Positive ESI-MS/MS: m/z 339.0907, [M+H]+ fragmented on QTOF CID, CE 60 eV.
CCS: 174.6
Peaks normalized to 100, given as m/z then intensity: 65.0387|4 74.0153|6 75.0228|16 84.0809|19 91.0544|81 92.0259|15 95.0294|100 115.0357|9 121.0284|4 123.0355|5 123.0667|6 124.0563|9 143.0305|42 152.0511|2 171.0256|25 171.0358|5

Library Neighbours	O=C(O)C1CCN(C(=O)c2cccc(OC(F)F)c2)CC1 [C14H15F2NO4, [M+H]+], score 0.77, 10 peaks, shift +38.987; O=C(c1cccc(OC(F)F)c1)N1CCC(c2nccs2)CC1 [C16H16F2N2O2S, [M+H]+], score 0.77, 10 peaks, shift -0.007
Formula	C14H12F2N4O4
Fragments	171.0256 C8H5F2O2+; 143.0305 C7H5F2O+; 95.0294 C6H4F+
Smiles	O=C(O)C1Cn2cnnc2CN1C(=O)c1cccc(OC(F)F)c1
